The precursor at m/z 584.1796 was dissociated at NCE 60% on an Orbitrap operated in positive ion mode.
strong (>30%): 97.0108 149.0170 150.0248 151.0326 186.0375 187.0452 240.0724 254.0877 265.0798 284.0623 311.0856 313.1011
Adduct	[M+H]+
Formula	C31H29N5O3S2
Precursor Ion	C31H30N5O3S2+
Class	Tetralins
Smiles	c1(CCCOc2ccc(CN)cc2)sc(-c2ccc3c(c2)C(=NNc2nc4ccccc4s2)CCC3)nc1C(=O)O
